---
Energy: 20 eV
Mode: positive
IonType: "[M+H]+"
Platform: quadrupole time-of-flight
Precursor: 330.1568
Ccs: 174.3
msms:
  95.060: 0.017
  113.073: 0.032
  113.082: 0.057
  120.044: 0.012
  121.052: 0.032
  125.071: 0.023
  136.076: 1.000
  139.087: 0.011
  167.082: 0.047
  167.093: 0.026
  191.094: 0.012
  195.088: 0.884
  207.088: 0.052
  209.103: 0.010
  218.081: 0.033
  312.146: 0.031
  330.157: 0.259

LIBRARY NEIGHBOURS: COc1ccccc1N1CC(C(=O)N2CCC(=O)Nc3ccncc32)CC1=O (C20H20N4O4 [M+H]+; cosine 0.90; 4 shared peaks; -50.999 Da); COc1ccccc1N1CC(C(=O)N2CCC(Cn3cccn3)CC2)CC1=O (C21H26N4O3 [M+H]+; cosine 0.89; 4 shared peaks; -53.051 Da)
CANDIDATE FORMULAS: C16H19N5O3 (+2.2 ppm), C14H21F2N5S (+2.9 ppm), C16H19F4N3 (-6.0 ppm); 41 CHNOPSFCl formulas within 10 ppm
FORMULA: C16H19N5O3
SMILES: COc1ccccc1N1CC(C(=O)Nc2nnn(C)c2C)CC1=O
